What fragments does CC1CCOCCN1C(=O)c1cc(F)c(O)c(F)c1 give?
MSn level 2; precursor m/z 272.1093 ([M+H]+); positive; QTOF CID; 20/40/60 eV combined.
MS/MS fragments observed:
strong (>30%): 157.0109 [C7H3F2O2+]
medium (5-30%): 101.0206 [C5H3F2+] 116.1079 [C6H14NO+] 129.0156 [C6H3F2O+] 200.0526 [C9H8F2NO2+] 272.1103 [C13H16F2NO3+]
weak (<5%): 75.0047 218.0630 [C9H10F2NO3+]
Collision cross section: 156.7
